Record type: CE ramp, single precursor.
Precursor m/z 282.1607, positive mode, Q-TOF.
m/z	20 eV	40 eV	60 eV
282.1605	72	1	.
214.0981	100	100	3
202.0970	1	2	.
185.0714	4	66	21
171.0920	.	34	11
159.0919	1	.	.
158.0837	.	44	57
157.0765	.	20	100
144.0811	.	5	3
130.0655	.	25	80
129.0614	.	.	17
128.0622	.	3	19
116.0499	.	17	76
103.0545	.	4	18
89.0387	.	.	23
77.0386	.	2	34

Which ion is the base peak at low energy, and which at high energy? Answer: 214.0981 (C12H12N3O+) and 157.0765 (C10H9N2+), respectively.
Ion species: [M+H]+. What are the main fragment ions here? 214.0981 C12H12N3O+, 185.0714 C11H9N2O+, 158.0837 C10H10N2+, 157.0765 C10H9N2+, 77.0386 C6H5+. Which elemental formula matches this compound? C17H19N3O. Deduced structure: Cn1nc(-c2ccccc2)cc1C(=O)N1CCC12CCC2.
